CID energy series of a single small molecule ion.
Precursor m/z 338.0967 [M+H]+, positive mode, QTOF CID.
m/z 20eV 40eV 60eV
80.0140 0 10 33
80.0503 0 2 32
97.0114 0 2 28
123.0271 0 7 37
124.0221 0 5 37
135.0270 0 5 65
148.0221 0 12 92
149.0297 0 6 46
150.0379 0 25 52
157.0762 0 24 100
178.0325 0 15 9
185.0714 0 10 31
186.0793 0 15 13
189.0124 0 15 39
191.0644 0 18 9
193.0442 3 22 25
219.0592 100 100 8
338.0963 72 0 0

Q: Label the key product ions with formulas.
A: 219.0592 C11H11N2OS+, 193.0442 C9H9N2OS+, 191.0644 C10H11N2S+, 189.0124 C9H5N2OS+, 186.0793 C11H10N2O+, 185.0714 C11H9N2O+, 97.0114 C5H5S+, 80.0140 C4H2NO+
Q: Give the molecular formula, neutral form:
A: C18H15N3O2S
Q: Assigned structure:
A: Cc1ccc(-c2ccc(=O)n(CCOc3cccc(C#N)c3)n2)s1
